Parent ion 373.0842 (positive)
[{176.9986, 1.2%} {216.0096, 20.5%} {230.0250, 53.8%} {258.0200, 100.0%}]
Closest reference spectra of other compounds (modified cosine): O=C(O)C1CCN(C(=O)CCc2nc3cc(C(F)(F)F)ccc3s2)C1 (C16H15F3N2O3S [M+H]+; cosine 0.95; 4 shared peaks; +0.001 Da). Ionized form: [M+H]+. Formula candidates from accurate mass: C16H15F3N2O3S (+3.7 ppm), C12H21ClF4O4S (-4.3 ppm), C12H19F6O2PS (+5.8 ppm), C16H18ClF5S (+8.4 ppm); 161 CHNOPSFCl formulas within 10 ppm. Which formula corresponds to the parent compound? C16H15F3N2O3S. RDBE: 9. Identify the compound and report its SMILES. O=C(O)C1CCCN1C(=O)CCc1nc2cc(C(F)(F)F)ccc2s1. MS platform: Bruker timsTOF Pro 2. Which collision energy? 40 eV. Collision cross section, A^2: 181.4.
